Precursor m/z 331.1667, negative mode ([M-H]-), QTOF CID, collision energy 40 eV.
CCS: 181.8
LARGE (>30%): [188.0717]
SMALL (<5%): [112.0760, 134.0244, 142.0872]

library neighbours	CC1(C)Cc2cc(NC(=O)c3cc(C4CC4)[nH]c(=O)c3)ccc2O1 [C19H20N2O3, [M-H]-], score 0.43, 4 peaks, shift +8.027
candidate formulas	C18H24N2O4 (+1.1 ppm), C15H28ClF3O2 (+3.0 ppm), C11H21FN8O3 (+5.8 ppm), C16H21FN6O (-6.4 ppm), C15H28N2O4S (-9.0 ppm); 36 CHNOPSFCl formulas within 10 ppm
formula	C18H24N2O4
fragments	188.0717 C11H10NO2-; 142.0872 C7H12NO2-; 134.0244 C7H4NO2-
name	N-[2-methyl-1-(2-oxo-2,3-dihydro-1,3-benzoxazol-6-yl)propyl]-3-(oxolan-2-yl)propanamide
smiles	CC(C)C(NC(=O)CCC1CCCO1)c1ccc2[nH]c(=O)oc2c1
